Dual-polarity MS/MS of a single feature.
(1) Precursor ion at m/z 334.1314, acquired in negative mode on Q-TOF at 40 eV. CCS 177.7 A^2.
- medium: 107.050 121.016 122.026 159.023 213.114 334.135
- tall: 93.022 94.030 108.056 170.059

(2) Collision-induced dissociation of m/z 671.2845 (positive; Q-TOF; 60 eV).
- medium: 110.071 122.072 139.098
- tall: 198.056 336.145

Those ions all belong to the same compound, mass 335.1387 from 334.1314 as [M-H]-, 335.1386 from 671.2845 as [2M+H]+.
{"formula": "C18H17N5O2", "fragments": "from the [M-H]- precursor, 122.026 C6H4NO2-, 121.016 C4HN4O-, 108.056 C5H6N3-, 94.030 C5H4NO-, 93.022 C3HN4-", "smiles": "O=C(NCc1nnc2n1CCC2)c1cccnc1Oc1ccccc1"}
